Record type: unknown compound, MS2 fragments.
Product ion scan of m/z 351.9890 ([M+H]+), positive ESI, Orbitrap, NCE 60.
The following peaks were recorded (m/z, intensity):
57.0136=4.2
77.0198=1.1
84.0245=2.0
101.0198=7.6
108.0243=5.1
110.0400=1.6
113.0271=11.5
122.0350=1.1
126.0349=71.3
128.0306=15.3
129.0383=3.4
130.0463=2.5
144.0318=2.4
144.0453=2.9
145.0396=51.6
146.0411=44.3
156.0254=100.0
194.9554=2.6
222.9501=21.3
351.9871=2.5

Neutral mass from [M+H]+: 351.9890 - 1.0073 = 350.9817 Da.
The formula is C14H8BrF2N3O (-0.4 ppm, RDBE 11).
Which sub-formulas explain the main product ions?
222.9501 C8H4BrN2O+, loss of C6H5F2N
156.0254 C7H4F2NO+, loss of C7H5BrN2
145.0396 C8H5N2O+, loss of C6H4BrF2N
129.0383 C6H5F2N+, loss of C8H4BrN2O
108.0243 C6H3FN+, loss of C8H6BrFN2O
Suggested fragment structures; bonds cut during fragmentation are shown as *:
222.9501 *C(=O)c1c[nH]c2ncc(Br)cc12
156.0254 *C(=O)c1c(F)ccc(N)c1F
145.0396 *C(=O)c1c[nH]c2ncc(*)cc12
129.0383 *c1c(F)ccc(N)c1F
Everything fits Nc1ccc(F)c(C(=O)c2c[nH]c3ncc(Br)cc23)c1F, a C14H8BrF2N3O molecule.
